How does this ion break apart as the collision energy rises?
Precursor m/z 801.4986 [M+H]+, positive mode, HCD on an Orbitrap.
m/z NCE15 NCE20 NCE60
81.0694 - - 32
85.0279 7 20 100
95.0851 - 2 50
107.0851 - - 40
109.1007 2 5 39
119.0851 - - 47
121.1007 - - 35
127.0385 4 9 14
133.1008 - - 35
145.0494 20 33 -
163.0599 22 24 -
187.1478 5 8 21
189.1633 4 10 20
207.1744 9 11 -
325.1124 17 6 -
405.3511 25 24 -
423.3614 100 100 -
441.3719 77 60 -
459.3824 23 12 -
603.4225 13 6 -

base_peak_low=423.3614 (C30H47O+); base_peak_high=85.0279 (C4H5O2+)
Exercise: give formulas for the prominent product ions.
603.4225 C36H59O7+, 459.3824 C30H51O3+, 441.3719 C30H49O2+, 423.3614 C30H47O+, 405.3511 C30H45+, 325.1124 C12H21O10+, 207.1744 C14H23O+, 189.1633 C14H21+
Molecular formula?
C42H72O14
State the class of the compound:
Steroids and steroid derivatives
Proposed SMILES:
CC(CCC(OC1OC(COC2OC(CO)C(O)C(O)C2O)C(O)C(O)C1O)C(C)(C)O)C1CCC2(C)C3CC=C4C(CCC(O)C4(C)C)C3(C)C(O)CC12C
Compound:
Mogroside IIA1
